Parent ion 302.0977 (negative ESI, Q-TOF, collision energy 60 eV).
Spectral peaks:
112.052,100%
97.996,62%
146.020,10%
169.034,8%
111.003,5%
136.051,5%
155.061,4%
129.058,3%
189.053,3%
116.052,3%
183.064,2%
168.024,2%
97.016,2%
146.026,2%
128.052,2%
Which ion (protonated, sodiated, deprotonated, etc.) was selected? [M-H]-. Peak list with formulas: 111.003 C4H3N2S-, 97.996 C3H2N2S-. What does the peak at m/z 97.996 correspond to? C3H2N2S-. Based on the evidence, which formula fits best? C15H17N3O2S. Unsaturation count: 9. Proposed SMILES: c1(Cc2ccccc2)csc(NC(=O)CN(C)C(C)=O)n1.
